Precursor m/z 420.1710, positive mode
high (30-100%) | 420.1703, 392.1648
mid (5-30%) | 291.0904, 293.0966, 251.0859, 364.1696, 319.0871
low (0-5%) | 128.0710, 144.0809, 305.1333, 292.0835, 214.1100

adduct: [M+H]+
candidate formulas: C21H27Cl2N5 (-1.5 ppm), C19H25N5O4S (+2.4 ppm), C18H28F2N3O2PS (+7.0 ppm); 144 CHNOPSFCl formulas within 10 ppm
formula: C19H25N5O4S
fragments: 319.0871 C14H15N4O3S+, 291.0904 C13H15N4O2S+, 128.0710 C6H10NO2+
smiles: Cc1c(C(=O)N2CCOCC2C)nnn1-c1cccc2c1CCN(S(C)(=O)=O)C2
instrument: Bruker timsTOF Pro 2
collision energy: 20 eV
ccs: 198.2
